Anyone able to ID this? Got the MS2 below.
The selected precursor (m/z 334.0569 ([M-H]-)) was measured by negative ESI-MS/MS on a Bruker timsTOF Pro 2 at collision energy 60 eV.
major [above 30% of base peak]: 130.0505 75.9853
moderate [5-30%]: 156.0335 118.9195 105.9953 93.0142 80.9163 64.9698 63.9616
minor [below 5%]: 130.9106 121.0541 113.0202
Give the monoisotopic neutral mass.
335.0639
Calculated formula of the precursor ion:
C13H14F2NO5S-
Formula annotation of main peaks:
113.0202 C6H3F2-, 93.0142 C6H2F-, 75.9853 CH2NOS-, 64.9698 HO2S-, 63.9616 O2S-
Anyone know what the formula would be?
C13H15F2NO5S
RDBE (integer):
6
Inferred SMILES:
O=C(O)C1CN(S(=O)(=O)CCc2c(F)cccc2F)CCO1
